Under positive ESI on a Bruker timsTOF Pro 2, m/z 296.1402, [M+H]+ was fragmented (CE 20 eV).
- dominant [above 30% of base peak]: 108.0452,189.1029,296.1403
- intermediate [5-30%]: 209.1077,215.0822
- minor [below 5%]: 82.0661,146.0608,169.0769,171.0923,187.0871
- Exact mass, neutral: 295.1321
- Assign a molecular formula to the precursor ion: C17H18N3O2+
- Exercise: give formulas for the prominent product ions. 209.1077 C14H13N2+; 189.1029 C11H13N2O+; 108.0452 C6H6NO+
- Determine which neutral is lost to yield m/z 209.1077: C3H5NO2
- Determine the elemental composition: C17H17N3O2
- Unsaturation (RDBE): 11
- Assigned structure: Cc1cc[nH]c1C(=O)N1CCOC(c2cccc(C#N)c2)C1
